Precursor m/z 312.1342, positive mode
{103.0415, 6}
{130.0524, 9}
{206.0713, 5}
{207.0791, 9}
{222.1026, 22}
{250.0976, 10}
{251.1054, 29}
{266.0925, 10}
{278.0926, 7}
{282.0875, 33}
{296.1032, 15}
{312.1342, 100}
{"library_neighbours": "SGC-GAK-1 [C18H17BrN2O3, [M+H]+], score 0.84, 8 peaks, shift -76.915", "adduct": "[M+H]+", "candidate_formulas": "C17H17N3O3 (-0.2 ppm), C8H19FN7O3P (-0.6 ppm), C14H18FN3O4 (-3.9 ppm); 18 CHNOPSFCl formulas within 5 ppm", "formula": "C17H17N3O3", "precursor_ion": "C17H18N3O3+", "smiles": "COc1cc(Nc2ncnc3ccccc23)cc(OC)c1OC", "instrument": "Orbitrap ID-X, MSn scans merged into one pseudo-MS2", "collision_energy": "stepped or merged NCE 20/40/45/60"}
